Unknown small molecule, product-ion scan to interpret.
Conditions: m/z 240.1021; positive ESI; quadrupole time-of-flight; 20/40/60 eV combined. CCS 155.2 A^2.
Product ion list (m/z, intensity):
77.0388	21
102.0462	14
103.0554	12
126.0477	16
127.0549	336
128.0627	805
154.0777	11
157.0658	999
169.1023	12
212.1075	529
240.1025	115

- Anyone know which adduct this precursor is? [M+H-NH3]+
- Exact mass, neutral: 256.1212
- Which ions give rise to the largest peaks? 212.1075 C14H14NO+; 157.0658 C11H9O+; 128.0627 C10H8+
- Formula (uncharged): C15H16N2O2
- Anyone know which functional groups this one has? amide; benzene ring
- Structure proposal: N(C(=O)c1ccc2c(c1)CCC=C2)C1(C(N)=O)CC1
